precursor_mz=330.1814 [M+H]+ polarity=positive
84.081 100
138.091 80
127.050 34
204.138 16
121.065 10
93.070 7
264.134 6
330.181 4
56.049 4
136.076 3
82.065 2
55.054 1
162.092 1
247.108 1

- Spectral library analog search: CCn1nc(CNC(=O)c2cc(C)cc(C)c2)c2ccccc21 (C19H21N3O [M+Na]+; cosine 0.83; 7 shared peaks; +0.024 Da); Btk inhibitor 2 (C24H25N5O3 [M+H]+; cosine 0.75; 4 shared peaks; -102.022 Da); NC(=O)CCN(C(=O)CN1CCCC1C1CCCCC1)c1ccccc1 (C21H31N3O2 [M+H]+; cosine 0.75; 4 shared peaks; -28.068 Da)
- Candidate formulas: C18H23N3O3 (+0.6 ppm), C16H25F2N3S (+1.2 ppm), C11H29ClN5O2P (-1.9 ppm), C13H24ClN7O (+3.2 ppm); 17 CHNOPSFCl formulas within 5 ppm
- Formula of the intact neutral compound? C18H23N3O3
- Calculated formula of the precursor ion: C18H24N3O3+
- What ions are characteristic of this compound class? 84.081 = tetrahydropyridinium (piperidine type)
- Structure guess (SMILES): COc1cnc(OC2CCN(C(=O)C3CC4C=CC3C4)CC2)nc1
- Which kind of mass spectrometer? Orbitrap ID-X
- CE: 30% (normalized)
